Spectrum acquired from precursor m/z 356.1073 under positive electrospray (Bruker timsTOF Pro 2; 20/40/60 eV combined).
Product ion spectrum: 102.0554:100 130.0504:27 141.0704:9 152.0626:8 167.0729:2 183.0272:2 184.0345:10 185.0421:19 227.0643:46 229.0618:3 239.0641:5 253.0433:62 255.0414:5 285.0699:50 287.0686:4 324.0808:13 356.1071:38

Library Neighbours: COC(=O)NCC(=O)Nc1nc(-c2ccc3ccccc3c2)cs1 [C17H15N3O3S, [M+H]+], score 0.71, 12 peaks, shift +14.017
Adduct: [M+H]+
Formula: C18H17N3O3S
Groups: amide; methoxy; carbamate; benzene ring; thiazole
Smiles: COC(=O)N(C)CC(=O)Nc1nc(-c2ccc3ccccc3c2)cs1
